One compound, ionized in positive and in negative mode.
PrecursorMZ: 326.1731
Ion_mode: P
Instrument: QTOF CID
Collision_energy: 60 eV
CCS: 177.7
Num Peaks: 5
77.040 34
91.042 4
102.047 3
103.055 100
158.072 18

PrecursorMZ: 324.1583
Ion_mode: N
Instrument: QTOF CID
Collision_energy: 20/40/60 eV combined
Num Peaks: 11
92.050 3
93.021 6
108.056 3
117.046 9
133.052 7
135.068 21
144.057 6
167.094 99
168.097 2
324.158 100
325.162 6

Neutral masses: 325.1658 from 326.1731 as [M+H]+; 325.1656 from 324.1583 as [M-H]-.
- Which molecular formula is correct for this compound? C16H19N7O
- Formula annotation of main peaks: from the [M+H]+ precursor, 158.072 C9H8N3+, 77.040 C6H5+
- Resolved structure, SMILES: N1(Cc2cnn(-c3ccccc3)n2)CC(OC)CC1c1ncn[nH]1
- Assigned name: 4-{[(2S,4R)-4-methoxy-2-(1H-1,2,4-triazol-5-yl)pyrrolidin-1-yl]methyl}-2-phenyl-2H-1,2,3-triazole
